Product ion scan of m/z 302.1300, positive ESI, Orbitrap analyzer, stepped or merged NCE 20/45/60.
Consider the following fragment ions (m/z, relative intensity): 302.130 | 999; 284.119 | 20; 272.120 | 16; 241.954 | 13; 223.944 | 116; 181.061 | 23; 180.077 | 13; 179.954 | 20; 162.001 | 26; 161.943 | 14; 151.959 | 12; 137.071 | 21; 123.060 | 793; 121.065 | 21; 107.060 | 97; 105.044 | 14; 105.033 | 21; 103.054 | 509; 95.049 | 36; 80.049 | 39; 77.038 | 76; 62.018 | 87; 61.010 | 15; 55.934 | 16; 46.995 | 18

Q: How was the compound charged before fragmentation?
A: [M+H]+
Q: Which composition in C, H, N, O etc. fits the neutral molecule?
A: C16H16FN3O2
Q: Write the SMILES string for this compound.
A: O=C(NCCc1ccc(F)cc1)c1cc2c(nn1)CCOC2
